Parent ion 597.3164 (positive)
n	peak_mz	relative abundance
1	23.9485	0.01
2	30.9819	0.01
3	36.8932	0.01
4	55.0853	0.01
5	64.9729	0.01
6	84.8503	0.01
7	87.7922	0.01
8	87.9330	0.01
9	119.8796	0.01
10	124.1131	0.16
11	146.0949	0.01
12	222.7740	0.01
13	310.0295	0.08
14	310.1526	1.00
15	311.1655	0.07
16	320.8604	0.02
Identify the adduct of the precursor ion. [2M+Na]+. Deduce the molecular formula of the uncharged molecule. C16H21N3O2. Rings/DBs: 8. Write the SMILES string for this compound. c1cc(C2CCCN(C(=O)c3occc3C(C)C)C2)[nH]n1. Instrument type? Bruker timsTOF Pro 2. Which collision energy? 60 eV. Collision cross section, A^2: 231.6.
